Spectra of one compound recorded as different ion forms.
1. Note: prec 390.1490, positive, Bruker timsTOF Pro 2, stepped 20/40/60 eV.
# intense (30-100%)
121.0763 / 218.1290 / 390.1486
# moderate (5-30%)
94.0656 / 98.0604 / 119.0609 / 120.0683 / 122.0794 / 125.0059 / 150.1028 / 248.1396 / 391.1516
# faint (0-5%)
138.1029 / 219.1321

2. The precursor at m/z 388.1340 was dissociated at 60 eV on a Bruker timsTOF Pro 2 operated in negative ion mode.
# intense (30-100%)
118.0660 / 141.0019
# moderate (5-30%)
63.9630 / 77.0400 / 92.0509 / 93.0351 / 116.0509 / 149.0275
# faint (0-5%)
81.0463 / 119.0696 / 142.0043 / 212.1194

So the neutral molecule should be 389.1417 from 390.1490 as [M+H]+; 389.1413 from 388.1340 as [M-H]-.
FORMULA: C19H23N3O4S
FRAGMENTS: from the [M-H]- precursor, 149.0275 C5H9O3S-; 141.0019 C6H5O2S-; 92.0509 C6H6N-; 77.0400 C6H5-; 63.9630 O2S-
SMILES: O=C(NC1CCc2[nH]ncc2C1)C1(S(=O)(=O)c2ccccc2)CCOCC1
